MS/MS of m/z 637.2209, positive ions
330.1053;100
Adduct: [2M+Na]+
Formula: C15H18FN3OS
Instrument: Bruker timsTOF Pro 2
Collision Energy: 20 eV
Ccs: 241.4
